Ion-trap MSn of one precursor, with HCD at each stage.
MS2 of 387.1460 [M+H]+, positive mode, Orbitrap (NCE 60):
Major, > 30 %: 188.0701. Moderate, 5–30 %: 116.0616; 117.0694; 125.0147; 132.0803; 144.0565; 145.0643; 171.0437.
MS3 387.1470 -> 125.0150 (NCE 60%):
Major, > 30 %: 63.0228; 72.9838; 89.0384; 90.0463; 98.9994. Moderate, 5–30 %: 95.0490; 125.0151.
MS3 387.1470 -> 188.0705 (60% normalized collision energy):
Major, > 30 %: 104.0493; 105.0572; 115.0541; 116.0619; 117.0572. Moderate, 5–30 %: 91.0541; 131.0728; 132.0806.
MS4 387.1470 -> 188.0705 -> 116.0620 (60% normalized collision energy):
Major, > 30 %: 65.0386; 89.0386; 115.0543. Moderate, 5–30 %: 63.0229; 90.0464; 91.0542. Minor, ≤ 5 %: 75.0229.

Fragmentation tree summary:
C21H24ClN2O3+ -(C14H18N2O3)-> C7H6Cl+
C21H24ClN2O3+ -(C10H14ClNO)-> C11H10NO2+ -(C2H2NO2)-> C9H8+
Candidate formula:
C21H23ClN2O3
What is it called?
N-[(3-chlorophenyl)methyl]-N-(3-hydroxypropyl)-2-oxo-2,3,4,5-tetrahydro-1H-1-benzazepine-7-carboxamide
Structure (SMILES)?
O=C1CCCc2cc(C(=O)N(CCCO)Cc3cccc(Cl)c3)ccc2N1
